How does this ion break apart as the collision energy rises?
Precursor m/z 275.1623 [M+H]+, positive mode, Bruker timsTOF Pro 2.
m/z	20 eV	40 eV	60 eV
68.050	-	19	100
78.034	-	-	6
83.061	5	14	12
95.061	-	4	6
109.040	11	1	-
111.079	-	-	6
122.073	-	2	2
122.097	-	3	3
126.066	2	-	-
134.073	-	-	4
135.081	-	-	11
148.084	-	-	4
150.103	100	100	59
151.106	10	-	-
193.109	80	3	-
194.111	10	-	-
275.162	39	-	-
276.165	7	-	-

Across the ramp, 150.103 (C8H12N3+) is the base peak at the low end and 68.050 (C4H6N+) at the high end.
Formula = C13H18N6O
Smiles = C1CCn2nc(CC)nc2C1Nc1nc(C2CC2)no1
